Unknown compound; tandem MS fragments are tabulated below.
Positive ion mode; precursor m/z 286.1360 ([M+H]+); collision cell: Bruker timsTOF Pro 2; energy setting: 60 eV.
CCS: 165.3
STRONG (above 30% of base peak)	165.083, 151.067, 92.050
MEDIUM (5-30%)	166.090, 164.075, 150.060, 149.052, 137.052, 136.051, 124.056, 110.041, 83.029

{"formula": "C16H16FN3O", "smiles": "Cc1cccc(C(=O)N2CCN(C)c3cc(F)ccc32)n1", "name": "6-fluoro-4-methyl-1-(6-methylpyridine-2-carbonyl)-1,2,3,4-tetrahydroquinoxaline"}
